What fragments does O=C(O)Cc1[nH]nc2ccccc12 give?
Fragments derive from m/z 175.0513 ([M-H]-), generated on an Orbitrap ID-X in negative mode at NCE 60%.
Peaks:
131.0609:999[C8H7N2-] 130.0532:222[C8H6N2-] 117.0454:401[C7H5N2-] 102.0345:146[C7H4N-] 64.0189:46 44.9978:201[CHO2-]
